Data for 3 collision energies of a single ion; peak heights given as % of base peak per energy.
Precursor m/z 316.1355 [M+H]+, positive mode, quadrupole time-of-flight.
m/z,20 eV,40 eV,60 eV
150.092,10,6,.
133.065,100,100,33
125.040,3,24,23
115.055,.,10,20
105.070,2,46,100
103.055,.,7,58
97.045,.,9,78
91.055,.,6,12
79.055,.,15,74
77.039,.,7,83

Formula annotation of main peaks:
150.092 C9H12NO+; 115.055 C9H7+; 105.070 C8H9+; 103.055 C8H7+; 97.045 C6H6F+; 79.055 C6H7+
Which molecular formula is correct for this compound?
C18H18FNO3
Annotated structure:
CCc1ccccc1C(=O)NC(CC(=O)O)c1ccc(F)cc1
